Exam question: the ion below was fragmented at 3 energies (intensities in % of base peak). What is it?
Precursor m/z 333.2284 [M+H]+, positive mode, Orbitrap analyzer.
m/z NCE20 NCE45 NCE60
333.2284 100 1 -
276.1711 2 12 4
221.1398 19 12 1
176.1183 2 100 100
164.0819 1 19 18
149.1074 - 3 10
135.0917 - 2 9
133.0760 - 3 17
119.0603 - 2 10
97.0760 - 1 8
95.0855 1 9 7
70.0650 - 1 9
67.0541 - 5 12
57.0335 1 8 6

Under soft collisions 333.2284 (C18H29N4O2+) leads; under hard collisions 176.1183 (C10H14N3+) leads.
Assign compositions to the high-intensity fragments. 276.1711 C15H22N3O2+, 221.1398 C11H17N4O+, 176.1183 C10H14N3+, 164.0819 C8H10N3O+, 149.1074 C9H13N2+, 133.0760 C8H9N2+, 67.0541 C5H7+. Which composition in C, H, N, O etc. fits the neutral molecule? C18H28N4O2. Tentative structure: CN1CCN(c2cccc(C(=O)NCC3(C)CCCCO3)n2)CC1.
